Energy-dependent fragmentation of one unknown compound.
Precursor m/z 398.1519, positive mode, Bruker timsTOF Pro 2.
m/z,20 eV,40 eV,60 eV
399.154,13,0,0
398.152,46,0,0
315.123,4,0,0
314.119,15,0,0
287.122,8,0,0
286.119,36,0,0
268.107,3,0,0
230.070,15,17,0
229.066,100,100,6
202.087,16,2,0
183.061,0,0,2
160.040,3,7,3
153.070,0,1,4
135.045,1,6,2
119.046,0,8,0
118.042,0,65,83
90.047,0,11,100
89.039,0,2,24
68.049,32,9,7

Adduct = [M+H]+
Fragments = 314.119 C18H17FNO3+, 286.119 C15H16N3O3+, 229.066 C14H10FO2+, 89.039 C7H5+, 68.049 C4H6N+
Formula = C21H20FN3O4
Smiles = c1ccc(C(=O)N2CC(O)CC2c2nnc(C)o2)cc1COc1cccc(F)c1
